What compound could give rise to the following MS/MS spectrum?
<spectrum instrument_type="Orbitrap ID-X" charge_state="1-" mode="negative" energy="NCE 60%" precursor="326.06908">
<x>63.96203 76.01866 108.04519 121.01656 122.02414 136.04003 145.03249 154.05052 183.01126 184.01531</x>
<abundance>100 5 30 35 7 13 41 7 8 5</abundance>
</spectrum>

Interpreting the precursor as [M-H]- gives M = 326.06908 + 1.0073, i.e. 327.0764 Da.
Of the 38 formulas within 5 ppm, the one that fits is C14H17NO6S (-4.0 ppm, RDBE 7).
Interpreting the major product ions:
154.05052 C7H8NO3-, loss of C7H8O3S
145.03249 C6H9O2S-, loss of C8H7NO4
136.04003 C7H6NO2-, loss of C7H10O4S
122.02414 C6H4NO2-, loss of C8H12O4S
121.01656 C6H3NO2-, loss of C8H13O4S
108.04519 C6H6NO-, loss of C8H10O5S
63.96203 O2S-, loss of C14H16NO4
Matched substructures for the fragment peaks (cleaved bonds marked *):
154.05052 *Nc1cc(C(=O)O)cc(*)c1O
145.03249 *S(=O)(=O)C1=CCCCC1
136.04003 *Nc1cc(*)cc(OC)c1O
This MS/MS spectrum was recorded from COc1cc(C(=O)O)cc(NS(=O)(=O)C2=CCCCC2)c1O, which has the formula C14H17NO6S.
